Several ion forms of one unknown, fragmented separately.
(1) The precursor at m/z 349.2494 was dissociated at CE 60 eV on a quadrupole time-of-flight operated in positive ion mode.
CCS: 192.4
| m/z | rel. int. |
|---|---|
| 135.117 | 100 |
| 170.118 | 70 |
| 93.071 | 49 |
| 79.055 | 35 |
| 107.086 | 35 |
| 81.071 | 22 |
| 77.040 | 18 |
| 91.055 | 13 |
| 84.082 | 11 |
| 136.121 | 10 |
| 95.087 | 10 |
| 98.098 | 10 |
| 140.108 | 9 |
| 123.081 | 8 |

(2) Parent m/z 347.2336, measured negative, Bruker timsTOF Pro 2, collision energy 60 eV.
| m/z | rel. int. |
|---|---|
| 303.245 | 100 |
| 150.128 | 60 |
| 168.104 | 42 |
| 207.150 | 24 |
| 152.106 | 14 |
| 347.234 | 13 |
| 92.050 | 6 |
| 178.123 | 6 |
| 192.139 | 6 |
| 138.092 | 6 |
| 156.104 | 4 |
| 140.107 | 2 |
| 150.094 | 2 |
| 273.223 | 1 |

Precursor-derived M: 348.2421 from 349.2494 as [M+H]+, 348.2409 from 347.2336 as [M-H]-.
State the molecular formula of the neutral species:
C20H32N2O3
Major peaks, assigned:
from the [M+H]+ precursor, 170.118 C9H16NO2+, 135.117 C10H15+, 107.086 C8H11+, 93.071 C7H9+, 79.055 C6H7+
Please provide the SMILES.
C1(NC(=O)CN2CCCCC2CCC(=O)O)C2CC3CC(C2)CC1C3
